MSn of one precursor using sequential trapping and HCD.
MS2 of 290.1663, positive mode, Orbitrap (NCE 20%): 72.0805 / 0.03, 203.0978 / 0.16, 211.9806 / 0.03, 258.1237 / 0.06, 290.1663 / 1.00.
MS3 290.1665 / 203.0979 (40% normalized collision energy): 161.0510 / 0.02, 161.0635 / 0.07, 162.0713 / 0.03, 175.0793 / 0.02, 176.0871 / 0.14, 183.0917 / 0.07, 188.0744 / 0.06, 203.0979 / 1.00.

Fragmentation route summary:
C16H21FN3O+, minus C4H9NO gives C12H12FN2+
- which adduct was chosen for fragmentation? [M+H]+
- Formula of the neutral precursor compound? C16H20FN3O
- Output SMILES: CCN(C)C(=O)C(C)Nc1cc(C)nc2ccc(F)cc12
